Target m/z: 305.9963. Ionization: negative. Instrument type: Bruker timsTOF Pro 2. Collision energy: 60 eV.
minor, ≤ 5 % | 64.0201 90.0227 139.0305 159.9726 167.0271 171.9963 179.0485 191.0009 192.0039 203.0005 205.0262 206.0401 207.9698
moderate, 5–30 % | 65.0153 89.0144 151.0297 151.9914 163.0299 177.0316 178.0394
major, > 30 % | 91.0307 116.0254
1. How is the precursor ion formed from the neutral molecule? [M-H]-
2. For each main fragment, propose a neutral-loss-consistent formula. 151.9914 C7H3ClNO-
3. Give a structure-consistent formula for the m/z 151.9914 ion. C7H3ClNO-
4. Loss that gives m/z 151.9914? C5H3ClN4
5. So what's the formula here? C12H7Cl2N5O
6. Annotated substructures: amide, benzene ring, pyridine, aryl chloride
7. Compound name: N-(2,3-dichlorophenyl)-[1,2,3,4]tetrazolo[1,5-a]pyridine-6-carboxamide
8. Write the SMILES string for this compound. O=C(Nc1cccc(Cl)c1Cl)c1ccc2nnnn2c1
